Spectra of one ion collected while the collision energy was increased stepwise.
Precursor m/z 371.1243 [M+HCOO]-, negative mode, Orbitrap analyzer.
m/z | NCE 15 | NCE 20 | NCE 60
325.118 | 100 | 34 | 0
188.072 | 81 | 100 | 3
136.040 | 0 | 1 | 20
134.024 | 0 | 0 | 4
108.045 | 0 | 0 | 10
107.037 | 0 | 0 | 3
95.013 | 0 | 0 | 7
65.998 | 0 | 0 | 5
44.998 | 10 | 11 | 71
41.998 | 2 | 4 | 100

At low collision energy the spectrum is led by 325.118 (C18H17N2O4-); at high energy, 41.998 (CNO-) takes over.
1. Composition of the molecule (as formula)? C18H18N2O4
2. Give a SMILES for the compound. O=C(NCC1(O)CCc2ccccc21)Nc1ccc2c(c1)OCO2
